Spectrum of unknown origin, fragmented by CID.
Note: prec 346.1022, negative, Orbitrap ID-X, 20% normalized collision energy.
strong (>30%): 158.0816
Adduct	[M-H]-
Precursor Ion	C14H15F3N3O4-
Formula	C14H16F3N3O4
Rdbe	7
Groups	carboxylic acid, methoxy, urea, pyridine, pyrrolidine, trifluoromethyl
Smiles	COCC1(C(=O)O)CCN(C(=O)Nc2ccc(C(F)(F)F)nc2)C1
